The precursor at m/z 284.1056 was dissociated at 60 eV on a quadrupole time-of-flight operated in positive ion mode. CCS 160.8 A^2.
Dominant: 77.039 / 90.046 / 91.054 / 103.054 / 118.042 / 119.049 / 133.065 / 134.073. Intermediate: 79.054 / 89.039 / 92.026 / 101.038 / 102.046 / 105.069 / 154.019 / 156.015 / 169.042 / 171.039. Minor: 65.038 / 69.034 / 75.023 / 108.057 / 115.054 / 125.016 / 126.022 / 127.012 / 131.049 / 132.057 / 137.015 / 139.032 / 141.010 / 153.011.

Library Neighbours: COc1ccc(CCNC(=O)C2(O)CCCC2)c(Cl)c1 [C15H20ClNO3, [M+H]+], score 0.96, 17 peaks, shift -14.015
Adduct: [M+H]+
Formula: C14H18ClNO3
Smiles: COc1ccc(CCNC(=O)C2CCOC2)c(Cl)c1
